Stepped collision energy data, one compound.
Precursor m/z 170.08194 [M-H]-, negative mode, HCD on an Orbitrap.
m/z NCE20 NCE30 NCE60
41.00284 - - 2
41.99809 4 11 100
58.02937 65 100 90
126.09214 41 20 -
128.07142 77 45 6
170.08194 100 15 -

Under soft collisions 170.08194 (C8H12NO3-) leads; under hard collisions 41.99809 (CNO-) leads.
MolecularFormula:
C8H13NO3
Identify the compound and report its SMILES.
CC(=O)N1CCC(C)(C(=O)O)C1
